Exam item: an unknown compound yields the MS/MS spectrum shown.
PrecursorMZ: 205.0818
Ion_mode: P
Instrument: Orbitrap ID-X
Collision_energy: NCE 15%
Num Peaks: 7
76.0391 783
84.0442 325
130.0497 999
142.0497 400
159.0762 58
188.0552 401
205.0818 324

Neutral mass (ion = [M+H]+): 205.0818 - 1.0073 = 204.0745 Da.
Within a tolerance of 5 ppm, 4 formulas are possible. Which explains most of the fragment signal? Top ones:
C7H12N2O5 -0.5 ppm, 100%
C13H10F2 -2.6 ppm, 0%
C10H17ClS +2.8 ppm, 0%
C8H16N2S2 -4.7 ppm, 0%
Result: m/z 130.0497 explained (C5H8NO3+, C7H12N2O5); not explained (C13H10F2).
Given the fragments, C7H12N2O5 is the most plausible formula (-0.5 ppm; RDBE 3).
Peak-by-peak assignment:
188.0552 C7H10NO5+, loss of ammonia (H3N)
159.0762 C6H11N2O3+, loss of formic acid (or H2O + CO) (CH2O2)
142.0497 C6H8NO3+, loss of CH5NO2
130.0497 C5H8NO3+, loss of glycine (C2H5NO2)
84.0442 C4H6NO+, loss of C3H7NO4
76.0391 C2H6NO2+, loss of pyroglutamic acid (C5H7NO3)
What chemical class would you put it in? Organic acids and derivatives / Carboxylic acids and derivatives
Occurrence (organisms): Dietes robinsoniana, Dietes iridioides, Dietes bicolor and 1 more
Verdict: gamma-Glu-Gly, formula C7H12N2O5, SMILES NC(CCC(=O)NCC(=O)O)C(=O)O.
Isomers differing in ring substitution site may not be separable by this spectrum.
